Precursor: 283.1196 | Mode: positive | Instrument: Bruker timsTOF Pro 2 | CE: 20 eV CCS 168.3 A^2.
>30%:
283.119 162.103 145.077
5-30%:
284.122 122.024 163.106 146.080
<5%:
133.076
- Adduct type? [M+H]+
- Empirical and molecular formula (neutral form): C15H14N4O2
- Deduced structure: O=C(NCc1nc2ccccc2n1C)c1ccc(O)nc1
